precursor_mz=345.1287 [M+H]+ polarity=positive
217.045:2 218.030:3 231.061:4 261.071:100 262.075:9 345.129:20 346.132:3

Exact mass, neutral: 344.1206
Chemical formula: C15H21FN2O4S
Fragment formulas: 261.071 C10H14FN2O3S+; 231.061 C9H12FN2O2S+; 218.030 C8H9FNO3S+
Groups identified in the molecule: aniline nitrogen, sulfonamide, benzene ring, morpholine, aryl fluoride
Which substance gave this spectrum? 4-{1,8-dioxa-4-azaspiro[5.5]undecan-4-yl}-3-fluoro-N-methylbenzene-1-sulfonamide
Q: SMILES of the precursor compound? CNS(=O)(=O)c1ccc(N2CCOC3(CCCOC3)C2)c(F)c1
Which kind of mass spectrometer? Bruker timsTOF Pro 2
CE: 20 eV
Collision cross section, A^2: 180.6
